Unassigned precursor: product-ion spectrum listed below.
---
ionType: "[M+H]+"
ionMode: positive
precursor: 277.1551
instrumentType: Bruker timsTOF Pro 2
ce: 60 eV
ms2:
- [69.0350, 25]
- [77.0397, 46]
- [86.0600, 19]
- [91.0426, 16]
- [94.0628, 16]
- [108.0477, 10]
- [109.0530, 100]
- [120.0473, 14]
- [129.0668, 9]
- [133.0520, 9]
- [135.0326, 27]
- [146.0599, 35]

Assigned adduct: [M+H]+. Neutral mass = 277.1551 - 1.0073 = 276.1478 Da.
Considering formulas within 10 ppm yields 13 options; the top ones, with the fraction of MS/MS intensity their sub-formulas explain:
C8H20N8OS -0.9 ppm, 71%
C15H20N2O3 +1.6 ppm, 80%
C12H21FN2O4 -2.6 ppm, 66%
C9H21N6O2P +5.3 ppm, 69%
C8H17FN8O2 +7.1 ppm, 80%
Result: C15H20N2O3 (+1.6 ppm, RDBE 7). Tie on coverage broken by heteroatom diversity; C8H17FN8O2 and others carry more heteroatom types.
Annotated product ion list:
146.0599 C9H8NO+, loss of C6H13NO2
135.0326 C7H5NO2+, loss of C8H16NO
109.0530 C6H7NO+, loss of C9H14NO2
91.0426 C6H5N+, loss of C9H16NO3
86.0600 C4H8NO+, loss of C11H13NO2
77.0397 C6H5+, loss of C9H16N2O3; phenyl
69.0350 C4H5O+, loss of C11H16N2O2
Product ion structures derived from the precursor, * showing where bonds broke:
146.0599 *CCC(=O)Nc1ccccc1*
135.0326 *Oc1ccccc1NC(*)=O
109.0530 *Nc1ccccc1O*
91.0426 *Nc1ccccc1*
Confirmed: COc1ccccc1NC(=O)CCCNC(=O)C1CC1 (C15H20N2O3).
